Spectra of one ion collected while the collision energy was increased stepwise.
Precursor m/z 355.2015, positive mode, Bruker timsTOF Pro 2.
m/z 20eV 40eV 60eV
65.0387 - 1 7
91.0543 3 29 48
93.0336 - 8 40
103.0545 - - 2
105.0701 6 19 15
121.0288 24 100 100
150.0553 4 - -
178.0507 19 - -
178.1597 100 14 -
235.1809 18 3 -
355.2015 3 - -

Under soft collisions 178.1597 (C12H20N+) leads; under hard collisions 121.0288 (C7H5O2+) leads.
Q: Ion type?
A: [M+H]+
Q: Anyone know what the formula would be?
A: C21H26N2O3
Q: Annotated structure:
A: c1(CC(CNC(=O)CNC(=O)c2ccc(O)cc2)C(C)C)ccccc1
